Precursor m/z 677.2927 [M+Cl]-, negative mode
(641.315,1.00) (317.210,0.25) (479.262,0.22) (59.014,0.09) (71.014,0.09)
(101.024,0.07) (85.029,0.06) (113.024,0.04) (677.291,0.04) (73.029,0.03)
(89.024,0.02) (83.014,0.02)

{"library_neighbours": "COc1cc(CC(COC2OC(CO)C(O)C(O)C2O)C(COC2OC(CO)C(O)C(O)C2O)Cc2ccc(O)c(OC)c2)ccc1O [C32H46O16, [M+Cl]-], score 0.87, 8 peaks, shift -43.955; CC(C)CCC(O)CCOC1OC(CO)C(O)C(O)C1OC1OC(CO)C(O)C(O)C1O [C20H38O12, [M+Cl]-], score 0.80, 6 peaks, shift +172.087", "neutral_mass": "642.3251", "formula": "C32H50O13", "fragments": "641.315 C32H49O13-, 479.262 C26H39O8-, 317.210 C20H29O3-, 113.024 C5H5O3-, 101.024 C4H5O3-, 85.029 C4H5O2-, 71.014 C3H3O2-, 59.014 C2H3O2-", "class": "Prenol lipids / Terpene glycosides", "name": "Steviolbioside", "smiles": "C=C1CC23CCC4C(C)(C(=O)O)CCCC4(C)C2CCC1(OC1OC(CO)C(O)C(O)C1OC1OC(CO)C(O)C(O)C1O)C3", "main_genus": "Stevia", "instrument": "Orbitrap ID-X", "collision_energy": "merged NCE 15/20/60"}
